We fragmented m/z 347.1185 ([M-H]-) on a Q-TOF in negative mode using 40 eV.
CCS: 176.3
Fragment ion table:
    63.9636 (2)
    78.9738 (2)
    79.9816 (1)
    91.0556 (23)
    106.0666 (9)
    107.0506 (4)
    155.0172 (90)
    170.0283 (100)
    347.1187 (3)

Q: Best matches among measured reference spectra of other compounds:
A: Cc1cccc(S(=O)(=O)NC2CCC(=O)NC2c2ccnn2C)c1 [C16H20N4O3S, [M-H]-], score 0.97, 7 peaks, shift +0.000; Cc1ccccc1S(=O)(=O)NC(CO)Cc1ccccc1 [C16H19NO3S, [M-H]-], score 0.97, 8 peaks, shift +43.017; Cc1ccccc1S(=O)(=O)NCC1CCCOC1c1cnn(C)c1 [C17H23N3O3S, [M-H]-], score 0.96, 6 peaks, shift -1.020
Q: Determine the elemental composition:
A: C16H20N4O3S
Q: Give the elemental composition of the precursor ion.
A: C16H19N4O3S-
Q: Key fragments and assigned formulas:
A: 170.0283 C7H8NO2S-, 155.0172 C7H7O2S-, 106.0666 C7H8N-, 91.0556 C7H7-
Q: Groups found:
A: lactam, sulfonamide, benzene ring, pyrazole
Q: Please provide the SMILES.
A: Cc1ccccc1S(=O)(=O)NC1CCC(=O)NC1c1ccnn1C
